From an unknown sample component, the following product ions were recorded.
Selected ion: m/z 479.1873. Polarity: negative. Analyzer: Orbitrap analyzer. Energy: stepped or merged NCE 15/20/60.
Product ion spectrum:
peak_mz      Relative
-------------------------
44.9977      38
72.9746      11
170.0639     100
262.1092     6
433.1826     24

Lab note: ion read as [M+HCOO]-, so M = 479.1873 - 44.9982 = 434.1891 Da.
Elemental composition C23H26N6OS (+0.5 ppm, RDBE 14), picked from 85 formulas within 5 ppm.
Subformula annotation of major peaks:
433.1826 C23H25N6OS-, loss of formic acid from the adduct (CH2O2)
262.1092 C15H12N5-, loss of C9H15NO3S
170.0639 C8H12NOS-, loss of C16H15N5O2
Fragment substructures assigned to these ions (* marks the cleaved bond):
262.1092 *c1nnc2c3cc(-c4ccc(C)c(C)c4)nn3ccn12
170.0639 *SCC(=O)NC1CCCCC1
Hit: N-CYCLOHEXYL-2-{[9-(3,4-DIMETHYLPHENYL)PYRAZOLO[1,5-A][1,2,4]TRIAZOLO[3,4-C]PYRAZIN-3-YL]SULFANYL}ACETAMIDE, C23H26N6OS, Cc1ccc(-c2cc3c4nnc(SCC(=O)NC5CCCCC5)n4ccn3n2)cc1C
